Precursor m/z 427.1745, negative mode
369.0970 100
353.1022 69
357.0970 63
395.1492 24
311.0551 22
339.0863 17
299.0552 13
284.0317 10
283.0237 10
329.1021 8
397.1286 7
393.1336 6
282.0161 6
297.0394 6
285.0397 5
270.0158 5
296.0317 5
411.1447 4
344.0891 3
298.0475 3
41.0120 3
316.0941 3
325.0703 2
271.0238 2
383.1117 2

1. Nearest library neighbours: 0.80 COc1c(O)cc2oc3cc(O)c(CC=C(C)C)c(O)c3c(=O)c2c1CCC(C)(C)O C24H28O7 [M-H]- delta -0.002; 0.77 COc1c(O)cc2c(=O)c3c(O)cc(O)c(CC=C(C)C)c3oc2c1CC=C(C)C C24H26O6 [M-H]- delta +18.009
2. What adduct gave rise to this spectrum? [M-H]-
3. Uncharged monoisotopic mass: 428.1835
4. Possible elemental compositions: C23H23F3N4O (-1.4 ppm), C19H29ClN4O5 (-2.0 ppm), C20H24N6O5 (+2.2 ppm), C24H28O7 (-4.0 ppm); 77 CHNOPSFCl formulas within 5 ppm
5. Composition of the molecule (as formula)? C24H28O7
6. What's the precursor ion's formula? C24H27O7-
7. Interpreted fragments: 395.1492 C23H23O6-; 357.0970 C19H17O7-; 353.1022 C20H17O6-
8. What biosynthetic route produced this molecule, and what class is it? Shikimates and Phenylpropanoids > Xanthones > Plant xanthones
9. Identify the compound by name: Cratoxylone
10. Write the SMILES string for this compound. COc1c(O)cc2oc3cc(O)c(CCC(C)(C)O)c(O)c3c(=O)c2c1CC=C(C)C
11. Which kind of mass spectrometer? Orbitrap ID-X
12. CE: NCE 60%
